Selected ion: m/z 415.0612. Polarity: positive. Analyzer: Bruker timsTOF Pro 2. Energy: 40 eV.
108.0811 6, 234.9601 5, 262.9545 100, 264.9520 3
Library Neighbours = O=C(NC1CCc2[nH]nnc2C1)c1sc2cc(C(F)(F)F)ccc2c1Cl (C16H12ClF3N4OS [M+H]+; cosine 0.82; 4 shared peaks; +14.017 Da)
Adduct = [M+H]+
Formula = C17H14ClF3N4OS
Rdbe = 11
Smiles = n1nc(C2CCCN(C(=O)c3sc4cc(C(F)(F)F)ccc4c3Cl)C2)c[nH]1
Name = 1-[3-chloro-6-(trifluoromethyl)-1-benzothiophene-2-carbonyl]-3-(1H-1,2,3-triazol-4-yl)piperidine
